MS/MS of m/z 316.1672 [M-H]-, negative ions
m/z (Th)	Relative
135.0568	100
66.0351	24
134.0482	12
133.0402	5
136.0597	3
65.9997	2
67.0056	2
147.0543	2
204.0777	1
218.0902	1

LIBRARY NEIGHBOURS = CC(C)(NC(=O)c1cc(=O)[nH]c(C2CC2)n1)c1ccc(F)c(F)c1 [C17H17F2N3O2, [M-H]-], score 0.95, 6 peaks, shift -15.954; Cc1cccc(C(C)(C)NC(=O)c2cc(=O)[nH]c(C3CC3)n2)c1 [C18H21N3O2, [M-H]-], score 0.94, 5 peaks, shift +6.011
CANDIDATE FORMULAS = C12H26F3N3OS (-1.2 ppm), C17H23N3O3 (+1.7 ppm), C12H23F4N3O2 (+5.8 ppm); 22 CHNOPSFCl formulas within 10 ppm
FORMULA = C17H23N3O3
FRAGMENTS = 135.0568 C7H7N2O-; 134.0482 C7H6N2O-; 133.0402 C7H5N2O-; 66.0351 C4H4N-
NAME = 2-cyclopropyl-6-{1-oxa-4-azaspiro[5.5]undecane-4-carbonyl}-3,4-dihydropyrimidin-4-one
SMILES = O=C(c1cc(=O)[nH]c(C2CC2)n1)N1CCOC2(CCCCC2)C1
INSTRUMENT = Bruker timsTOF Pro 2
COLLISION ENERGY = 60 eV
CCS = 181.4
